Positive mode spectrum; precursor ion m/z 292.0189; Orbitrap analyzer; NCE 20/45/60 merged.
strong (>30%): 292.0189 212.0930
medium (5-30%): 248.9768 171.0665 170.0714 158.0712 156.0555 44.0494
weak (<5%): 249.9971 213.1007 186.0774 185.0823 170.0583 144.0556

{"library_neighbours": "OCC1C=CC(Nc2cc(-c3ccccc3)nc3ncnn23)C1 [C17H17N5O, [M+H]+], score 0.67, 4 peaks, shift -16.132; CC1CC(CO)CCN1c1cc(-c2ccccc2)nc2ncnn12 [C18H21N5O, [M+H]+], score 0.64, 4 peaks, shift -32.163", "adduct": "[M+H]+", "formula": "C11H10BrN5", "fragments": "248.9768 C9H6BrN4+, 213.1007 C11H11N5+, 212.0930 C11H10N5+, 171.0665 C9H7N4+, 44.0494 C2H6N+", "rdbe": "9", "class": "Benzodiazines", "smiles": "Brc1c(NC2=NCCN2)ccc2nccnc12", "name": "brimonidine"}
